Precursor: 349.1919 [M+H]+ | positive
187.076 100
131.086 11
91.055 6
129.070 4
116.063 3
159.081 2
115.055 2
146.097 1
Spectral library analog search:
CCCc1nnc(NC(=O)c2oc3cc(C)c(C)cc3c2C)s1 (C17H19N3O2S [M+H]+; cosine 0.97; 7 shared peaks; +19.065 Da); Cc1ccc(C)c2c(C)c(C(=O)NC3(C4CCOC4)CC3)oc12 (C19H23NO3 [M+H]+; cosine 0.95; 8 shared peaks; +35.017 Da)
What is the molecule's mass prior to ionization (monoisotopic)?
348.1838
Identify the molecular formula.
C22H24N2O2
Diagnostic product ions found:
91.055 = benzyl/tropylium
Anyone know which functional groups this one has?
amide; primary amine; benzene ring; pyrrolidine; furan
Write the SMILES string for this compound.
Cc1ccc(C)c2c(C)c(C(=O)N3CC(N)C(c4ccccc4)C3)oc12
Which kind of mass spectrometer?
Bruker timsTOF Pro 2
Which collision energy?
40 eV
Collision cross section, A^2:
188.8
